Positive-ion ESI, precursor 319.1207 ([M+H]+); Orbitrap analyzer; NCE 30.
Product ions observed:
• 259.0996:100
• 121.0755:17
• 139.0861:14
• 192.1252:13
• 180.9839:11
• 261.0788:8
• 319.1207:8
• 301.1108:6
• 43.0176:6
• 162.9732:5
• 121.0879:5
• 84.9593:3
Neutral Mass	318.1135
Formula	C17H19ClN2O2
Groups	ketone, alcohol, benzene ring, pyrazole, aryl chloride
Smiles	CC(=O)C1C(c2ccc(Cl)cc2)c2c(n[nH]c2C)CC1(C)O
